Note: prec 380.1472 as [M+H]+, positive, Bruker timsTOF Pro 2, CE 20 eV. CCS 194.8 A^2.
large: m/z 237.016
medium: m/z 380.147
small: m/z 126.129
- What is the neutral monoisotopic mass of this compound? 379.1388
- Which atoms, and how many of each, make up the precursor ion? C18H26N3O2S2+
- Which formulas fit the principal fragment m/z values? 237.016 C10H9N2OS2+, 126.129 C8H16N+
- Which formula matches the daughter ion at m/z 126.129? C8H16N+
- Chemical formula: C18H25N3O2S2
- Which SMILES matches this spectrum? CC(CO)N(CC1CCC1)C(=O)c1cc2sc(N3CCCC3)nc2s1
